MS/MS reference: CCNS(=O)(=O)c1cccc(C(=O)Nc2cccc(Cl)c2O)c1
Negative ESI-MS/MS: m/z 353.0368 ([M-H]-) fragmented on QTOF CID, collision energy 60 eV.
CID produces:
# mass/charge,I,assignment
63.9635,0.06,O2S-
64.9710,0.05,HO2S-
76.0198,0.02,C5H2N-
108.0136,0.12,C2H6NO2S-
132.0097,0.09,C7H2NO2-
140.9986,0.12,
167.9859,1.00,C7H3ClNO2-
245.0253,0.09,
Ion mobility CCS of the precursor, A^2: 180.0
